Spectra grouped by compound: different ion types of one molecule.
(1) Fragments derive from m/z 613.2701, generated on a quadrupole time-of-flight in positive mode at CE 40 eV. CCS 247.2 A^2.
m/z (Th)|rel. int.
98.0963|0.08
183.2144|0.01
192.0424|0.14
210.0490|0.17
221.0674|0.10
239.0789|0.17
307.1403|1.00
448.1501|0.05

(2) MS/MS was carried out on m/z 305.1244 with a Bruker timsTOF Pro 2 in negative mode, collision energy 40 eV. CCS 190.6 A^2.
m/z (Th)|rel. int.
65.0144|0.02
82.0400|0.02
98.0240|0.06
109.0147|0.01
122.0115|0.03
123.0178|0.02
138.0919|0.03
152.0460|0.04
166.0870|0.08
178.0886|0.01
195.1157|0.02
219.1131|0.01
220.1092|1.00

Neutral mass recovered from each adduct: 306.1314 from 613.2701 as [2M+H]+; 306.1317 from 305.1244 as [M-H]-.
Q: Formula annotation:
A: C14H18N4O4
Q: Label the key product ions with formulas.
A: from the [M-H]- precursor, 166.0870 C9H12NO2-; 152.0460 C6H6N3O2-; 138.0919 C8H12NO-; 98.0240 C4H4NO2-
Q: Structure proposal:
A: O=C(O)c1cc(NC(=O)C2CC(=O)N(C3CCCC3)C2)[nH]n1
Q: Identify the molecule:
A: 5-(1-cyclopentyl-5-oxopyrrolidine-3-amido)-1H-pyrazole-3-carboxylic acid
